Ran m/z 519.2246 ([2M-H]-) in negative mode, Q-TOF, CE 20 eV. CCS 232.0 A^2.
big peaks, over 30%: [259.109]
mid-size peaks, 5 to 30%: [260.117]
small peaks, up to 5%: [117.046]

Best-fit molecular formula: C14H16N2O3
Which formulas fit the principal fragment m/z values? 259.109 C14H15N2O3-
Molecular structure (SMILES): c1(NC(=O)CC(C)(C)CC(=O)O)cccc(C#N)c1
